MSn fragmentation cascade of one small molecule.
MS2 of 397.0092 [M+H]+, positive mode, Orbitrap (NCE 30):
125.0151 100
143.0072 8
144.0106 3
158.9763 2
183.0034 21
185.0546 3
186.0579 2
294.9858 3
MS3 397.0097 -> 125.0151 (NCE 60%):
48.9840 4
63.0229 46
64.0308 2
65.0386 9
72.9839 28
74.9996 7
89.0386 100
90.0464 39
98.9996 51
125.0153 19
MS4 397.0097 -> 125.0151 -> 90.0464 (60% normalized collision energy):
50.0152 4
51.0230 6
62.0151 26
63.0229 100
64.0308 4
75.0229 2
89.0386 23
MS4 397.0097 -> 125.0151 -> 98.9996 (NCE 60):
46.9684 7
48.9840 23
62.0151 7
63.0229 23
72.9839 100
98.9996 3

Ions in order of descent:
C18H16Cl3N2S+ -(C11H10Cl2N2S)-> C7H6Cl+ -(Cl)-> C7H6+
C18H16Cl3N2S+ -(C11H10Cl2N2S)-> C7H6Cl+ -(C2H2)-> C5H4Cl+
1. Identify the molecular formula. C18H15Cl3N2S
2. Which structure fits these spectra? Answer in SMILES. Clc1ccc(CSC(Cn2ccnc2)c2ccc(Cl)cc2Cl)cc1
